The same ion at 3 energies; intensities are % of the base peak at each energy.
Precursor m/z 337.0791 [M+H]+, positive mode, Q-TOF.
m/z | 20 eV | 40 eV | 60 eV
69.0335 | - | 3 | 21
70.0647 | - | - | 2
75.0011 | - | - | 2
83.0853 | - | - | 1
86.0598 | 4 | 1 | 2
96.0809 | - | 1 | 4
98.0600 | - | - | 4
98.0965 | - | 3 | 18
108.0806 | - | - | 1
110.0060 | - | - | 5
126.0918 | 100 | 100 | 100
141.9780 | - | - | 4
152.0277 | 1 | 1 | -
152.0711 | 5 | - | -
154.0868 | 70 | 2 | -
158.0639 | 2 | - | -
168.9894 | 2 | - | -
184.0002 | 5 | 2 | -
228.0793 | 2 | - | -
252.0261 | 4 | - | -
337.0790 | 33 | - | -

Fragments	154.0868 C8H12NO2+, 126.0918 C7H12NO+, 98.0965 C6H12N+, 69.0335 C4H5O+
Formula	C14H16N4O2S2
Smiles	CCC(C(=O)Nc1nc(-c2ccsc2)ns1)N1CCCC1=O
